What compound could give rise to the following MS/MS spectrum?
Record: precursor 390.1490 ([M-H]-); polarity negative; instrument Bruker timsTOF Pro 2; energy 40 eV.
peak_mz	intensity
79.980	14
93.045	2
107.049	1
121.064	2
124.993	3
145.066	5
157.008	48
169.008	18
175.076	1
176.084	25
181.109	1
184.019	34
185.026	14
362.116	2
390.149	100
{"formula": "C19H25N3O4S", "groups": "aniline nitrogen; sulfonamide; benzene ring; pyridine", "smiles": "c1cc(C2(CNc3ncccc3S(N)(=O)=O)CCOCC2)ccc1OCC"}
